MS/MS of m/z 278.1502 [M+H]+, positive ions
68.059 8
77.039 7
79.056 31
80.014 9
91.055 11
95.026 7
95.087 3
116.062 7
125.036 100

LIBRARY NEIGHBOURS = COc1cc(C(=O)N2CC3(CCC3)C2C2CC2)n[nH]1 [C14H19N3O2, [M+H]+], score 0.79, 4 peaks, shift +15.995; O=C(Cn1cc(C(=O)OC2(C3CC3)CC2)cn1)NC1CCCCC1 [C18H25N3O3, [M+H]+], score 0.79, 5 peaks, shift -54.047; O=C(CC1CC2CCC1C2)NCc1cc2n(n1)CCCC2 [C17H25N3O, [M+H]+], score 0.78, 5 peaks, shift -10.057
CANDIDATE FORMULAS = C14H19N3O3 (+1.0 ppm), C13H24ClNO3 (-5.6 ppm), C9H19F4N3O2 (+5.7 ppm), C12H18F3N3O (+9.8 ppm); 12 CHNOPSFCl formulas within 10 ppm
FORMULA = C14H19N3O3
SMILES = CN(CC1CC=CCC1)C(=O)Cn1cc(C(=O)O)cn1
NAME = 1-({[(cyclohex-3-en-1-yl)methyl](methyl)carbamoyl}methyl)-1H-pyrazole-4-carboxylic acid
INSTRUMENT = Bruker timsTOF Pro 2
COLLISION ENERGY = 60 eV
CCS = 167.7
